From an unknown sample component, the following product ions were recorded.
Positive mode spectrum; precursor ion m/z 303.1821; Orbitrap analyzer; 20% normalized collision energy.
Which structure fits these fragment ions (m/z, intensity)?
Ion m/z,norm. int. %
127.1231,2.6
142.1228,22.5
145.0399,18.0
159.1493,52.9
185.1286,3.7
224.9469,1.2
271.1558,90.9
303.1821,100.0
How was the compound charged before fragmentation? [M+H]+
Neutral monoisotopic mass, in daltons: 302.1743
Molecular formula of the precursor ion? C16H23N4O2+
Interpreted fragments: 271.1558 C15H19N4O+, 185.1286 C9H17N2O2+, 159.1493 C8H19N2O+, 145.0399 C8H5N2O+, 142.1228 C8H16NO+
Fragment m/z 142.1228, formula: C8H16NO+
What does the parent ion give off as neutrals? CH4O (methanol) to 271.1558
Empirical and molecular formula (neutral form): C16H22N4O2
Double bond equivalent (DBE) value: 8
Can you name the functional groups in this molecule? amide, methoxy, secondary amine, pyridine, piperidine
SMILES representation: COCC1(CNC(=O)c2c[nH]c3ncccc23)CCNCC1
Chemical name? N-{[4-(methoxymethyl)piperidin-4-yl]methyl}-1H-pyrrolo[2,3-b]pyridine-3-carboxamide
